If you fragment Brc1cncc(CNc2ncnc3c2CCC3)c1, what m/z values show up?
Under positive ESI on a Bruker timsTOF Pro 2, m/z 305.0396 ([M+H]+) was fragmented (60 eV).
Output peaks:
91.042, 1000 <C6H5N+>; 90.034, 595 <C6H4N+>; 142.949, 515; 169.960, 502 <C6H5BrN+>; 134.071, 177 <C7H8N3+>; 116.933, 131
Ion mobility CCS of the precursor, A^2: 167.3
